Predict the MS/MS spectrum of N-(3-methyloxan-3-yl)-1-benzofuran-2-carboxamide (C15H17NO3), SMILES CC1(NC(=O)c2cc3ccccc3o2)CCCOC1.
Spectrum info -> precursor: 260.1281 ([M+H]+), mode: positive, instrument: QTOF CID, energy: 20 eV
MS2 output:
MAJOR (> 30 %): m/z 99.081 162.056 260.129
MODERATE (5–30 %): m/z 145.029
MINOR (≤ 5 %): m/z 119.049
